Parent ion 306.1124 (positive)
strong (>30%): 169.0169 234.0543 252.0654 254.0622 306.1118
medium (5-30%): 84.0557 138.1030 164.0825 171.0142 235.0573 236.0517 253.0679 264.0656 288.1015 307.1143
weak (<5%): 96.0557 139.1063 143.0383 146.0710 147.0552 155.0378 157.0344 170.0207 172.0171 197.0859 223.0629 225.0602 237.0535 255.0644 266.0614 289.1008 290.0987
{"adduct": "[M+H]+", "formula": "C14H16ClN5O", "fragments": "264.0656 C11H11ClN5O+; 252.0654 C10H11ClN5O+; 234.0543 C10H9ClN5+; 169.0169 C7H6ClN2O+; 138.1030 C7H12N3+", "smiles": "O=C(Nc1ccnn1CC1CC1)c1[nH]nc(C2CC2)c1Cl", "instrument": "Bruker timsTOF Pro 2", "collision_energy": "20 eV", "ccs": "174.7"}
